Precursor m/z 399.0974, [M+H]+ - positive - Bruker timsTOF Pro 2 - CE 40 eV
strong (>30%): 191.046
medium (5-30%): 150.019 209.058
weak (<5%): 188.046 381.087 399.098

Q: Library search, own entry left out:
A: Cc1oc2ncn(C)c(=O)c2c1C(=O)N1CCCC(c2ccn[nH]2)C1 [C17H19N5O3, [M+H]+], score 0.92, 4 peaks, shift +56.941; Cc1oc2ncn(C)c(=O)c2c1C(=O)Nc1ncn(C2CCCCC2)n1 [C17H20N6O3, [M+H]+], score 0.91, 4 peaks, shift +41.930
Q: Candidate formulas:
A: C10H21F2N2O10P (-0.2 ppm), C18H15ClN6O3 (+1.8 ppm), C24H18N2S2 (-2.6 ppm), C18H17F3N2O3S (-2.7 ppm), C17H19ClN2O7 (+5.1 ppm); 216 CHNOPSFCl formulas within 10 ppm
Q: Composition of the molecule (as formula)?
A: C18H15ClN6O3
Q: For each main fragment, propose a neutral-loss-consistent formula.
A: 381.087 C18H14ClN6O2+; 209.058 C9H10ClN4+; 191.046 C9H7N2O3+
Q: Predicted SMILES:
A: Cc1oc2ncn(C)c(=O)c2c1C(=O)Nc1nc(-c2ccccc2Cl)nn1C
